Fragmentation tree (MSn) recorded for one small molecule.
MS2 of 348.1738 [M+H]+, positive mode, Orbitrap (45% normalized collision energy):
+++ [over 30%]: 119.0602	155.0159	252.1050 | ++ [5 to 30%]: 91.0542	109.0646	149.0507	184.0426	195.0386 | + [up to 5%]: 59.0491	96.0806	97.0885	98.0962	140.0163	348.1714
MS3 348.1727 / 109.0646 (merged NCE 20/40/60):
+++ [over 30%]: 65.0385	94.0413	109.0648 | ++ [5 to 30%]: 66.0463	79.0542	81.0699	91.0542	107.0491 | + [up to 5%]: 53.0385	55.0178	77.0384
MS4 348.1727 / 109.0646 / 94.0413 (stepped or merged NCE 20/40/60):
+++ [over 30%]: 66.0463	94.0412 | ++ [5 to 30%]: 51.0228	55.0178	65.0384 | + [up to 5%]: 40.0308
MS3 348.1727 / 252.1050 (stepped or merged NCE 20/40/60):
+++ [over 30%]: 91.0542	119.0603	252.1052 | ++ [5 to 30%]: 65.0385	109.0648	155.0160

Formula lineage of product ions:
C18H26N3O2S+, minus C5H8N2 gives C13H18NO2S+
formula: C18H25N3O2S
smiles: CCc1nccn1CC1CCN(S(=O)(=O)c2ccc(C)cc2)CC1
